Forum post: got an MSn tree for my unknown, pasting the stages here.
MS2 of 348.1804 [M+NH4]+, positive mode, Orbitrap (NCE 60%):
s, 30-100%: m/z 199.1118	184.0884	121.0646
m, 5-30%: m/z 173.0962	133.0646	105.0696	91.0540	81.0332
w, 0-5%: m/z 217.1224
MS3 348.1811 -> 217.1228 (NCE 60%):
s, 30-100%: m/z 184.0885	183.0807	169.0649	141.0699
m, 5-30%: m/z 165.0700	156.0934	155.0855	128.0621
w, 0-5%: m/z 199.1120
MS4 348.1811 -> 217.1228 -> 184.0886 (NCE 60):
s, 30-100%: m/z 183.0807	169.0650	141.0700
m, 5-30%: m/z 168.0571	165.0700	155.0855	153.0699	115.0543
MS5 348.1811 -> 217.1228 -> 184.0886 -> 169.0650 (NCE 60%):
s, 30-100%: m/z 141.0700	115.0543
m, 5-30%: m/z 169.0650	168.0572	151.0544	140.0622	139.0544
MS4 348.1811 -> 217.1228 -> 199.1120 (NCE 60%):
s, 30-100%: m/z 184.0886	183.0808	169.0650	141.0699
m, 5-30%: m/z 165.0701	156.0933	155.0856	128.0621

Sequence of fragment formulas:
C19H26NO5+ -(C5H9NO3)-> C14H17O2+ -(CH5O)-> C13H12O+ -(CH3)-> C12H9O+
C19H26NO5+ -(C5H9NO3)-> C14H17O2+ -(H2O)-> C14H15O+
Give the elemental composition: C19H22O5. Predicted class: Lipids and lipid-like molecules > Prenol lipids > Terpene lactones. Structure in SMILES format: CC1=CC(=O)CC2C1(O)CCC(C)C21CC(c2ccoc2)OC1=O. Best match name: 5'-(furan-3-yl)-4a-hydroxy-4,7-dimethylspiro[5,6,7,8a-tetrahydro-1H-naphthalene-8,3'-oxolane]-2,2'-dione.
